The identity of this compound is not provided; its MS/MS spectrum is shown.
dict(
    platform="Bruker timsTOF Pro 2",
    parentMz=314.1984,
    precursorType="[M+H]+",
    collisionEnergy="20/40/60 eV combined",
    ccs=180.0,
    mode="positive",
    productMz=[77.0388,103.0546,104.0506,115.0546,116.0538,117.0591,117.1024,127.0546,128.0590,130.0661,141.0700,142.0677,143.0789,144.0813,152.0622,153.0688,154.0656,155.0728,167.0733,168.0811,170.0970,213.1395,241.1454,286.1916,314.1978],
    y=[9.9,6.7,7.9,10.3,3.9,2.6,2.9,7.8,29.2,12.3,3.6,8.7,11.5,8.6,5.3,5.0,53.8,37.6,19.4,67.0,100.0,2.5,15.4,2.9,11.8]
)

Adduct [M+H]+ -> M = 314.1984 - 1.0073 = 313.1911 Da
16 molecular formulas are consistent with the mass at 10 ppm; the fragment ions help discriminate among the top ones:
C14H24FN5O2 -0.9 ppm, 33%
C17H23N5O +2.8 ppm, 87%
C9H27N7O3S +4.8 ppm, 75%
Preferred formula C17H23N5O -- +2.8 ppm, RDBE 9, strongest fragment support.
Formulas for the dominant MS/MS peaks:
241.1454 C14H17N4+, loss of C3H7NO
77.0388 C6H5+, loss of C11H19N5O; phenyl
The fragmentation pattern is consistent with CNC(=O)CC(C)NCc1nnn(-c2ccccc2)c1C1CC1, formula C17H23N5O.
